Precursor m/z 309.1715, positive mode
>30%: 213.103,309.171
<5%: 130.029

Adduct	[M+H]+
Neutral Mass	308.1637
Candidate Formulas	C10H22ClFN8 (+0.7 ppm), C18H20N4O (+1.7 ppm), C12H22F2N4O3 (-5.8 ppm); 24 CHNOPSFCl formulas within 10 ppm
Formula	C18H20N4O
Groups	amide; nitrile; benzene ring; pyrrolidine; pyrazole
Smiles	Cc1cc(C)n(CC2CCCN2C(=O)c2cccc(C#N)c2)n1
Instrument	Bruker timsTOF Pro 2
Collision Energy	20 eV
Ccs	179.3
